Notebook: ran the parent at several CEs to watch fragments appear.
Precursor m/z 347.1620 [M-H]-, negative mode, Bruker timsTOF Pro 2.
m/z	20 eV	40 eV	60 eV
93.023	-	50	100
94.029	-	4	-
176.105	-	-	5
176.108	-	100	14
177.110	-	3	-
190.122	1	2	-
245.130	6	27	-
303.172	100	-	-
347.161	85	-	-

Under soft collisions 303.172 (C17H23N2O3-) leads; under hard collisions 93.023 (C5H3NO-) leads.
{"fragments": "303.172 C17H23N2O3-; 245.130 C14H17N2O2-; 176.108 C11H14NO-; 93.023 C5H3NO-", "formula": "C18H24N2O5", "smiles": "C1CCC(Oc2cc(C(=O)N3CCOCC3CC(=O)O)ccn2)CC1"}
